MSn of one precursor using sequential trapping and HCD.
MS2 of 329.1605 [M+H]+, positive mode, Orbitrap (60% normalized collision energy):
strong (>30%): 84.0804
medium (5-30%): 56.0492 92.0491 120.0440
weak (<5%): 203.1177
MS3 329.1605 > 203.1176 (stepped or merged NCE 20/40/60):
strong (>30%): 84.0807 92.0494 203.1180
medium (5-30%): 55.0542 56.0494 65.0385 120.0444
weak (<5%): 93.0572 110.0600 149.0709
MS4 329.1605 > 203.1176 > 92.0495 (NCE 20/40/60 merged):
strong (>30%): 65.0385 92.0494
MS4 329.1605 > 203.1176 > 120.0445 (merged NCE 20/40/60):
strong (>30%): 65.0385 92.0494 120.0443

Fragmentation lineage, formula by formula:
C17H21N4O3+ -(C5H6N2O2)-> C12H15N2O+ -(C6H9NO)-> C6H6N+
C17H21N4O3+ -(C5H6N2O2)-> C12H15N2O+ -(C5H9N)-> C7H6NO+
Q: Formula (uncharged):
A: C17H20N4O3
Q: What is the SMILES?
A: C(C(=O)N1CCCC(Oc2nccnc2OC)C1)c1cccnc1
